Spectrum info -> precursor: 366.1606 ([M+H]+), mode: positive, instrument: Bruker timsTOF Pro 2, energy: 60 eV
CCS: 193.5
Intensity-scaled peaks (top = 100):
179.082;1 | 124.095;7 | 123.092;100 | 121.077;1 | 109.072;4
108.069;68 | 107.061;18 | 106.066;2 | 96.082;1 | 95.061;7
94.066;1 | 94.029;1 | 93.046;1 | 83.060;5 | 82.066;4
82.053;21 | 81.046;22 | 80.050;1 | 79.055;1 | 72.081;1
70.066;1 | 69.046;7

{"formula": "C16H23N5O3S", "groups": "amide, sulfonamide, pyrrolidine, imidazole", "smiles": "CC(C)C(NS(=O)(=O)c1c[nH]c(C(=O)N2CCCC2)c1)c1ncc[nH]1"}
